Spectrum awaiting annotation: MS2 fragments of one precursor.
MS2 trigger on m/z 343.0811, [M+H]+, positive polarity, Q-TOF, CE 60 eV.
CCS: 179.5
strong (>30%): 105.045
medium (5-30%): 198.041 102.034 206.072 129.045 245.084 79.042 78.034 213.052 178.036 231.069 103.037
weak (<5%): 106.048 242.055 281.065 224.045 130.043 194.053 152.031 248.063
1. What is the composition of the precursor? C17H10F3N4O+
2. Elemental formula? C17H9F3N4O
3. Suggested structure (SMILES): N#Cc1cccc(Oc2cc(C(F)(F)F)nc(-c3cccnc3)n2)c1
